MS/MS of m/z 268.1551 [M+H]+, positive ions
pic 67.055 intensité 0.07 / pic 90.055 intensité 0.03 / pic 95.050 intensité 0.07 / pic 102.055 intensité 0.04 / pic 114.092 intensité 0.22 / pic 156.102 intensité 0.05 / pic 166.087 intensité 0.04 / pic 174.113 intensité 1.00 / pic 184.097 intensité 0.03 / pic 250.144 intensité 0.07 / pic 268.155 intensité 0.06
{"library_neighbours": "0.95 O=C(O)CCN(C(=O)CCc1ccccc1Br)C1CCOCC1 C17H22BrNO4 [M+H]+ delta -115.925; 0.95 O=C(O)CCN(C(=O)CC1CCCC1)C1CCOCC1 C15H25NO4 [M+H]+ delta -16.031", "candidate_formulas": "C14H21NO4 (+2.9 ppm), C9H22ClN5O2 (+6.1 ppm), C15H22FNS (+8.0 ppm), C11H25NO4S (-9.8 ppm); 13 CHNOPSFCl formulas within 10 ppm", "formula": "C14H21NO4", "fragments": "250.144 C14H20NO3+; 174.113 C8H16NO3+; 166.087 C9H12NO2+; 156.102 C8H14NO2+; 114.092 C6H12NO+; 102.055 C4H8NO2+; 95.050 C6H7O+; 67.055 C5H7+", "neutral_losses": "H2O (water) to 250.144", "rdbe": "5", "groups": "carboxylic acid, amide", "smiles": "O=C(O)CCN(C(=O)C1CC=CC1)C1CCOCC1", "name": "3-[1-(cyclopent-3-en-1-yl)-N-(oxan-4-yl)formamido]propanoic acid", "instrument": "Bruker timsTOF Pro 2", "collision_energy": "20 eV", "ccs": "161.0"}
